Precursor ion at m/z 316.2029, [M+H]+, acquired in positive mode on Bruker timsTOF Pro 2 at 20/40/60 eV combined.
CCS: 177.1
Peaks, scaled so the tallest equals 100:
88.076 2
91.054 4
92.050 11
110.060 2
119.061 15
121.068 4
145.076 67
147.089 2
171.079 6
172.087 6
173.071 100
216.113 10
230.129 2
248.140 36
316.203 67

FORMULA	C18H25N3O2
SMILES	COCCN(Cc1cc(=O)n2cc(C)ccc2n1)C1CCCC1
